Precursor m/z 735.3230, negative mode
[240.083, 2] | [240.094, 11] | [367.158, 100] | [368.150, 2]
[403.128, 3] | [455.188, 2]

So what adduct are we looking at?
[2M-H]-
Monoisotopic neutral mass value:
368.1649
What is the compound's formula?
C20H21FN4O2
What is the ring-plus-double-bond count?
12
Detected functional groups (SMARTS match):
amide, benzene ring, imidazole, aryl fluoride
Best-matching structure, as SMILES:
CNC(=O)CCCC(=O)Nc1ccc2[nH]c(Cc3ccc(F)cc3)nc2c1
Common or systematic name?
N'-{2-[(4-fluorophenyl)methyl]-1H-1,3-benzodiazol-5-yl}-N-methylpentanediamide
MS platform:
Bruker timsTOF Pro 2
Collision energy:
stepped 20/40/60 eV
CCS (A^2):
266.0
